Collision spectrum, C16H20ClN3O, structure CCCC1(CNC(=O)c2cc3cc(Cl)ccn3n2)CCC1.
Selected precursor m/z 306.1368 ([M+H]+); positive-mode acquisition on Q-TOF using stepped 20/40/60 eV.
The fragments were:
intense, over 30%: 179.002 [C8H4ClN2O+] / 196.028 [C8H7ClN3O+] | moderate, 5 to 30%: 116.038 [C7H4N2+] / 123.996 / 151.007 [C7H4ClN2+] / 306.138 [C16H21ClN3O+] | faint, up to 5%: 197.024
